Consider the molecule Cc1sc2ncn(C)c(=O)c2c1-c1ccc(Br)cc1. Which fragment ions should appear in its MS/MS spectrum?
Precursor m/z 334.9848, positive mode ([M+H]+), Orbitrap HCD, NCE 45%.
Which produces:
{334.985:25 [C14H12BrN2OS+]; 277.964:8; 256.066:100 [C14H12N2OS+]; 255.059:77 [C14H11N2OS+]; 239.064:5 [C14H11N2S+]; 215.040:31; 179.027:6 [C8H7N2OS+]; 81.033:10}
